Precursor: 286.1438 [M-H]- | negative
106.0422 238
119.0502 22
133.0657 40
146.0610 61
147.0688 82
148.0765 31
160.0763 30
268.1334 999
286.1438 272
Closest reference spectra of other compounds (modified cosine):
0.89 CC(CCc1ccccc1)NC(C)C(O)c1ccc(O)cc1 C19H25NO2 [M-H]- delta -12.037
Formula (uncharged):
C17H21NO3
Assign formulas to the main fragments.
268.1334 C17H18NO2-, 147.0688 C9H9NO-, 106.0422 C7H6O-
RDB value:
8
Assign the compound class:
Benzene and substituted derivatives / Phenethylamines
Proposed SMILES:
CC(NCCc1ccc(O)cc1)C(O)c1ccc(O)cc1
Substance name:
ritodrine
Instrument:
Orbitrap ID-X, MSn scans merged into one pseudo-MS2
Collision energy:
merged NCE 20/30/40/60
